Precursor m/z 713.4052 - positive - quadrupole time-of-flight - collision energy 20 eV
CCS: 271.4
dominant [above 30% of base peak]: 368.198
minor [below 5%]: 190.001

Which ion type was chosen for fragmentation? [2M+Na]+. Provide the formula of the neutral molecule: C16H31N3O3S. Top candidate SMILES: CC(C)=CCN1CCC(NC(=O)N(C)C(C)CS(C)(=O)=O)CC1.
